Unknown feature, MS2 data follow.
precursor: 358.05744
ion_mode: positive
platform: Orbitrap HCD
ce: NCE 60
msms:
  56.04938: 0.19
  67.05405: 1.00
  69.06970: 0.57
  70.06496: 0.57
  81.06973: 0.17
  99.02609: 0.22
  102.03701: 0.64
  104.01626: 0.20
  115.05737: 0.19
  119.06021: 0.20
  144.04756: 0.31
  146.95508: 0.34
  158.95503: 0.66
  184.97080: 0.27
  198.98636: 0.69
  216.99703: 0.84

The [M+H]+ assignment implies a neutral mass of 358.05744 - 1.0073 = 357.0502 Da.
The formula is C14H20BrN3OS (-2.5 ppm, RDBE 6).
Main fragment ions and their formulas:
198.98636 C7H8BrN2+, loss of C7H13NOS
184.97080 C6H6BrN2+, loss of C8H15NOS
158.95503 C4H4BrN2+, loss of C10H17NOS
146.95508 C3H4BrN2+, loss of C11H17NOS
144.04756 C6H10NOS+, loss of C8H11BrN2
102.03701 C4H8NS+, loss of C10H13BrN2O
70.06496 C4H8N+, loss of C10H13BrN2OS
69.06970 C5H9+, loss of C9H12BrN3OS
67.05405 C5H7+, loss of C9H14BrN3OS
Fragment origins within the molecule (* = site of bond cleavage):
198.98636 *CC(C*)Cn1cc(Br)cn1
158.95503 *Cn1cc(Br)cn1
146.95508 *n1cc(Br)cn1
144.04756 *CC1CN(C(=O)CS*)C1
Taken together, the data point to O=C(CSC1CCCC1)N1CC(Cn2cc(Br)cn2)C1 (C14H20BrN3OS).
